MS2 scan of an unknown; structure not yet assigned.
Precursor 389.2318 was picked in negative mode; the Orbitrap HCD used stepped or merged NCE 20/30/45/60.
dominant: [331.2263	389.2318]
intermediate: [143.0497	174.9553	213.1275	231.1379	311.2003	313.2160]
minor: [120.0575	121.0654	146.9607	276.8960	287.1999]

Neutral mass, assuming [M-H]-: 389.2318 + 1.0073 = 390.2391 Da.
Entry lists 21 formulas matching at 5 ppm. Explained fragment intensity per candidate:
C16H31FN6O4 0.0 ppm, 76%
C17H35N4O4P -1.3 ppm, 76%
C18H35ClN4O3 -1.8 ppm, 76%
C13H32F2N6O5 -2.9 ppm, 86%
C23H34O5 -4.0 ppm, 93%
Highest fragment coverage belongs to C23H34O5, which deviates by -4.0 ppm and has RDBE 7.
The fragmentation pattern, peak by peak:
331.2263 C21H31O3-, loss of C2H2O2
313.2160 C21H29O2-, loss of C2H4O3
311.2003 C21H27O2-, loss of C2H6O3
287.1999 C19H27O2-, loss of C4H6O3
231.1379 C15H19O2-, loss of C8H14O3
213.1275 C15H17O-, loss of C8H16O4
143.0497 C10H7O-, loss of C13H26O4
Suggested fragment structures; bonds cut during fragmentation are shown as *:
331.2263 *Oc1cccc2c1CC1CC(O)C(CCC(O)CCCCC)C1C2
313.2160 *c1cccc2c1CC1CC(O)C(CCC(O)CCCCC)C1C2
287.1999 *CCCC(O)CCC1C(O)CC2Cc3c(*)cccc3CC21
213.1275 *CCC1C(O)CC2Cc3c(*)cccc3CC21
Chemical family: Phenoxyacetic acid derivatives
Matched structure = Treprostinil, C23H34O5, CCCCCC(O)CCC1C(O)CC2Cc3c(cccc3OCC(=O)O)CC21
